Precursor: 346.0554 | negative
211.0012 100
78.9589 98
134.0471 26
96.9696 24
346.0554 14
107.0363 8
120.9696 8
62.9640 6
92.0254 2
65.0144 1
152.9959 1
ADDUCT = [M-H]-
FORMULA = C10H14N5O7P
FRAGMENTS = 211.0012 C5H8O7P-, 134.0471 C5H4N5-, 120.9696 C2H2O4P-, 96.9696 H2O4P-, 78.9589 O3P-
RDBE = 7
CLASS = Nucleosides, nucleotides, and analogues / Ribonucleoside 3'-phosphates
NP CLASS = Carbohydrates > Nucleosides
GROUPS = alcohol; phosphate; imidazole; pyrimidine
SMILES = Nc1ncnc2c1ncn2C1OC(CO)C(OP(=O)(O)O)C1O
NAME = 3'-Adenylic acid
INSTRUMENT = Orbitrap ID-X, MSn scans merged into one pseudo-MS2
COLLISION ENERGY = merged NCE 20/30/40/60
